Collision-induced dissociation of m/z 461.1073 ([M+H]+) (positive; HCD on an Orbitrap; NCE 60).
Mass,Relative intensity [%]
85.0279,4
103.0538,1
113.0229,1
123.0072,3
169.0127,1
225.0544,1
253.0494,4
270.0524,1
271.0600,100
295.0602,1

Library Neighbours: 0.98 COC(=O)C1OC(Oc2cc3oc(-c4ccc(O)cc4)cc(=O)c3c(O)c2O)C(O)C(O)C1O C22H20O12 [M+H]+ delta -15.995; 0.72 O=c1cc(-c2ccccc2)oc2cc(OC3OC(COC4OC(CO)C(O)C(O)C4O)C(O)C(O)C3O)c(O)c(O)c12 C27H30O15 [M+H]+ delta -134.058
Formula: C22H20O11
Fragments: 271.0600 C15H11O5+, 253.0494 C15H9O4+, 85.0279 C4H5O2+
Name: Baicalin methyl ester
Smiles: COC(=O)C1OC(Oc2cc3oc(-c4ccccc4)cc(=O)c3c(O)c2O)C(O)C(O)C1O
Main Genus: Scutellaria
